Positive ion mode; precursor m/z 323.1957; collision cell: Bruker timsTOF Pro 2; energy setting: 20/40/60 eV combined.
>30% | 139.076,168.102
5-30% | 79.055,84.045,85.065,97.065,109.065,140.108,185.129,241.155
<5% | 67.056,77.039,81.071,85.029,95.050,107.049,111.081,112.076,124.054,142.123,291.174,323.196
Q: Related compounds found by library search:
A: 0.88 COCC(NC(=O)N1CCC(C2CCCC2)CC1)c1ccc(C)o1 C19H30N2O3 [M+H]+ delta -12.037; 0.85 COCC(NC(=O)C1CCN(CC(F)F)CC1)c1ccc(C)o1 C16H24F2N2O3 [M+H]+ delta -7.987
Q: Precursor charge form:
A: [M+H]+
Q: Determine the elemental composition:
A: C17H26N2O4
Q: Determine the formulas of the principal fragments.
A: 241.155 C12H21N2O3+; 185.129 C9H17N2O2+; 168.102 C9H14NO2+; 139.076 C8H11O2+; 109.065 C7H9O+; 97.065 C6H9O+; 85.065 C5H9O+; 84.045 C4H6NO+
Q: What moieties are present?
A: methoxy, urea, furan
Q: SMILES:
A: COCC(NC(=O)N1CCCOC2CCCC21)c1ccc(C)o1
